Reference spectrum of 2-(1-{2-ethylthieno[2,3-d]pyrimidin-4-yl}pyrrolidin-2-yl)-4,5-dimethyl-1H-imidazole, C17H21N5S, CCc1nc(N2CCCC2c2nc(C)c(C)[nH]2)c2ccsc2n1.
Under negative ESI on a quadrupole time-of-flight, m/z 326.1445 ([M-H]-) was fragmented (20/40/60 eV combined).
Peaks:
95.992:3 121.994:2 123.002:4 135.093:18[C8H11N2-] 147.092:13[C9H11N2-] 178.044:100[C8H8N3S-] 326.145:28[C17H20N5S-]
